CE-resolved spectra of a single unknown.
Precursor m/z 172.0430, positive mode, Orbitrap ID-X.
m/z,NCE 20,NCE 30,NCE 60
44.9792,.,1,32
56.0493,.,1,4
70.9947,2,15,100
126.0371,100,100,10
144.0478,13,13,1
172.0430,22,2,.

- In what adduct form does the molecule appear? [M+H]+
- Major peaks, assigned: 144.0478 C6H10NOS+; 126.0371 C6H8NS+
- What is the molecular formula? C7H9NO2S
- Proposed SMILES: CCc1nc(CC(=O)O)cs1
